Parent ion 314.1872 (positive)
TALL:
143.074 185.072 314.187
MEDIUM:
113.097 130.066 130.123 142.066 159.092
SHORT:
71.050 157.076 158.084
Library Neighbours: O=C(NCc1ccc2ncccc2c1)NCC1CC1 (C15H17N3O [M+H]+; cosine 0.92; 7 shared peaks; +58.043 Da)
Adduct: [M+H]+
Neutral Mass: 313.1790
Formula: C18H23N3O2
Fragments: 185.072 C11H9N2O+; 159.092 C10H11N2+; 157.076 C10H9N2+; 143.074 C10H9N+; 142.066 C10H8N+; 130.123 C7H16NO+; 130.066 C9H8N+; 113.097 C7H13O+
Smiles: n1cccc2cc(CNC(=O)NC(CC)C3CCCO3)ccc12
Name: 3-[1-(oxolan-2-yl)propyl]-1-[(quinolin-6-yl)methyl]urea
Instrument: Bruker timsTOF Pro 2
Collision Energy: stepped 20/40/60 eV
Ccs: 183.5
